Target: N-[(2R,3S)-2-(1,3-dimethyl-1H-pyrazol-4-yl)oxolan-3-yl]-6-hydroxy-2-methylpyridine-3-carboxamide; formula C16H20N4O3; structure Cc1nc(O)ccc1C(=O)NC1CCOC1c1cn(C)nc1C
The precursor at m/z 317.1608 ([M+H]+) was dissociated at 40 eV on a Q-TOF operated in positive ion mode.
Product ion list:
136.0400 : 100 [C7H6NO2+]
108.0449 : 13 [C6H6NO+]
182.1292 : 11 [C9H16N3O+]
152.1185 : 9 [C8H14N3+]
164.1192 : 8 [C9H14N3+]
109.0762 : 4 [C6H9N2+]
80.0495 : 4 [C5H6N+]
123.0920 : 3 [C7H11N2+]
97.0758 : 2 [C5H9N2+]
147.0919 : 2 [C9H11N2+]
135.0913 : 2 [C8H11N2+]
Ion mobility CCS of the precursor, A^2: 180.7
